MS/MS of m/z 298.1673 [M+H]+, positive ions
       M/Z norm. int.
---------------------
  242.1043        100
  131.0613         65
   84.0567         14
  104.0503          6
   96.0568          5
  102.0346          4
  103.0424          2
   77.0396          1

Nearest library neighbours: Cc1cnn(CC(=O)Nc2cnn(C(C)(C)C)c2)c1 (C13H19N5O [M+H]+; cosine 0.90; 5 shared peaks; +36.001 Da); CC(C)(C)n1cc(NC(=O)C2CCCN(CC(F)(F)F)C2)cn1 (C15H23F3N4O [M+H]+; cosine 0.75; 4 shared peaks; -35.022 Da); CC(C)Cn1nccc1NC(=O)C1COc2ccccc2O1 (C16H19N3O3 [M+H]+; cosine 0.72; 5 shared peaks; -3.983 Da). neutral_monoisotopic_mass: 297.1590. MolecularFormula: C16H19N5O. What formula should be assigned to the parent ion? C16H20N5O+. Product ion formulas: 242.1043 C12H12N5O+, 131.0613 C8H7N2+, 104.0503 C7H6N+, 102.0346 C7H4N+, 96.0568 C4H6N3+, 84.0567 C3H6N3+. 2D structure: CC(C)(C)n1cc(NC(=O)CNc2ccc(C#N)cc2)cn1. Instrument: Bruker timsTOF Pro 2. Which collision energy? stepped 20/40/60 eV. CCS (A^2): 184.1.
